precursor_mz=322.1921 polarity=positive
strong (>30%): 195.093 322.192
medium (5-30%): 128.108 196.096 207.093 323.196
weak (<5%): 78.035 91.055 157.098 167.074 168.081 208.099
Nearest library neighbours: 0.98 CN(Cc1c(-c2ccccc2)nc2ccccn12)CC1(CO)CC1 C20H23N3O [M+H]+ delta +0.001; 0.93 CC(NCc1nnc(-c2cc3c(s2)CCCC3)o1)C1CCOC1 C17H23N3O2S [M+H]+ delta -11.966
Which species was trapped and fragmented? [M+H]+
Proposed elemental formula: C20H23N3O
What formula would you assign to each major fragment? 207.093 C14H11N2+, 195.093 C13H11N2+, 128.108 C7H14NO+
Propose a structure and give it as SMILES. CN(Cc1c(-c2ccccc2)nc2ccccn12)CC1CC(O)C1
Instrument: Bruker timsTOF Pro 2
Collision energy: 20/40/60 eV combined
CCS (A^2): 178.2
